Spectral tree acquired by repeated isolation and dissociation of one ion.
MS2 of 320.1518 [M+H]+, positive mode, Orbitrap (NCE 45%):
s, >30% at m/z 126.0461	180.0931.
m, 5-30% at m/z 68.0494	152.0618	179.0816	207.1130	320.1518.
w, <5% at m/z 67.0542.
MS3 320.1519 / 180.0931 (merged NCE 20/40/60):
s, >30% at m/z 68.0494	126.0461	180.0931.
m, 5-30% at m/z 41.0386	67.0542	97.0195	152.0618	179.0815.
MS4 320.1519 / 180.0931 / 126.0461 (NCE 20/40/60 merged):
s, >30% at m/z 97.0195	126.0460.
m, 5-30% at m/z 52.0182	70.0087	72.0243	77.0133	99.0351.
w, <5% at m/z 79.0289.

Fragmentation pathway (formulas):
C15H19FN5O2+, minus C6H8N2O2 gives C9H11FN3+, minus C4H6 gives C5H5FN3+
Based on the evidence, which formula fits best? C15H18FN5O2
Resolved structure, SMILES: O=C1CN(C2CCN(c3ncncc3F)CC2)C(=O)N1C1CC1
